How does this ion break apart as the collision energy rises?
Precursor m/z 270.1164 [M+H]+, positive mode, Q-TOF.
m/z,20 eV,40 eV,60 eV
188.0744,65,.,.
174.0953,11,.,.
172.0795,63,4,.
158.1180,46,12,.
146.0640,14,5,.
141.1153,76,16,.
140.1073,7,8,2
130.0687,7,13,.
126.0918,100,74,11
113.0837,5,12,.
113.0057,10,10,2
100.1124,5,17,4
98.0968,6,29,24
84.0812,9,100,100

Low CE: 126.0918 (C7H12NO+) most intense. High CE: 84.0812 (C5H10N+) most intense.
Fragment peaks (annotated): 188.0744 C8H14NO2S+; 172.0795 C8H14NOS+; 146.0640 C6H12NOS+; 141.1153 C8H15NO+; 130.0687 C6H12NS+; 126.0918 C7H12NO+; 113.0837 C6H11NO+; 113.0057 C5H5OS+
From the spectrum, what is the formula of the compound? C13H19NO3S
In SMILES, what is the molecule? Cc1occc1S(=O)CC(=O)N1CCC(C)CC1
